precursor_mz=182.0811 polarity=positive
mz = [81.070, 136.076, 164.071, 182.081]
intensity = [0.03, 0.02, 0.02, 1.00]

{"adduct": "[M+H]+", "formula": "C9H11NO3", "precursor_ion": "C9H12NO3+", "groups": "carboxylic acid", "smiles": "O=C(O)c1coc(C2CCCC2)n1", "instrument": "Orbitrap ID-X", "collision_energy": "NCE 20%"}
